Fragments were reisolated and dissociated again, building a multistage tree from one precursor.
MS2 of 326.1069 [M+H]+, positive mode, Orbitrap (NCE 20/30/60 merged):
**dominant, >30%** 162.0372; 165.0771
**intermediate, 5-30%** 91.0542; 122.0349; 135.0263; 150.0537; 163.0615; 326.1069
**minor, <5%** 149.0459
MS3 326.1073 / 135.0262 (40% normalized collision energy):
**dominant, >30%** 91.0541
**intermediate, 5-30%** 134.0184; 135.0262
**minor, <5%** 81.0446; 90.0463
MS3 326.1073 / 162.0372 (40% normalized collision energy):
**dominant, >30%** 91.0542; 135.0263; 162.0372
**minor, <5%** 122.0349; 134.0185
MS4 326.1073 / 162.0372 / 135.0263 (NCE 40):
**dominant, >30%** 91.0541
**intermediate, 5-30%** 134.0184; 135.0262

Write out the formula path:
C16H16N5OS+, minus C7H8N4O gives C9H8NS+, minus CHN gives C8H7S+
1. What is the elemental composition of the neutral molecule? C16H15N5OS
2. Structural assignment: c1ccccc1-c1csc(C(=O)Nc2cnc(N(C)C)nc2)n1
